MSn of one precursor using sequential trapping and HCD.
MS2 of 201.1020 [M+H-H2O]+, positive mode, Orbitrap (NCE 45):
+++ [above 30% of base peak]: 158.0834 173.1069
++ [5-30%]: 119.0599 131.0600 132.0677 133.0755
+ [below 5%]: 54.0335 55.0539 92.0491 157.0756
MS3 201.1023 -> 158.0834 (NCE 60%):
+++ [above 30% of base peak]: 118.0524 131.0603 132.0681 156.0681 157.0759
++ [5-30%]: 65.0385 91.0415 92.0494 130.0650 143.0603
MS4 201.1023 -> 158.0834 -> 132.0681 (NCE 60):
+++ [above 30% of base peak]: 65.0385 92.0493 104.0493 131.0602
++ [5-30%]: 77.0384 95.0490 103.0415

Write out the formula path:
C12H13N2O+ -(C2H3O)-> C10H10N2+ -(C2H2)-> C8H8N2+
formula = C12H14N2O2
smiles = CC(C)(Cc1nc2ccccc2[nH]1)C(=O)O
